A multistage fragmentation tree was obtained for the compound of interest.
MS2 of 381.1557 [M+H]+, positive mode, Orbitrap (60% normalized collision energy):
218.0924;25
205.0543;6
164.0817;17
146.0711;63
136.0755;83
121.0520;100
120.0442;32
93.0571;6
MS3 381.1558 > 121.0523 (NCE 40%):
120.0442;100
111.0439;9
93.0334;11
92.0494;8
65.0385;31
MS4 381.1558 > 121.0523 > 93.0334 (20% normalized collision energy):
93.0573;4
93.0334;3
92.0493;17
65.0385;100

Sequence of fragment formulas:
C20H21N4O4+ -(C13H14N3O3)-> C7H7NO+ -(CH2N)-> C6H5O+
Formula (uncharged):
C20H20N4O4
Can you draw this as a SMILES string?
COc1ccccc1N1CC(C(=O)N2CCC(=O)Nc3ccncc32)CC1=O
